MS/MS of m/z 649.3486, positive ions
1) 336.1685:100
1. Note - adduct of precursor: [2M+Na]+
2. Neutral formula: C18H23N3O2
3. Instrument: Bruker timsTOF Pro 2
4. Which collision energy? stepped 20/40/60 eV
5. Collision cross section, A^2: 245.5
